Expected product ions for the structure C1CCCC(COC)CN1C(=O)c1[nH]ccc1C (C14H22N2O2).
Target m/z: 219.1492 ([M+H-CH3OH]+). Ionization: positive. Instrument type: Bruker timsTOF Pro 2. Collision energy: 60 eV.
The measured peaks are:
over 30%: 108.0441 [C6H6NO+],80.0500 [C5H6N+]
5 to 30%: 95.0852 [C7H11+],78.0357 [C5H4N+],79.0537 [C6H7+]
up to 5%: 70.0653 [C4H8N+]
CCS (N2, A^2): 144.8
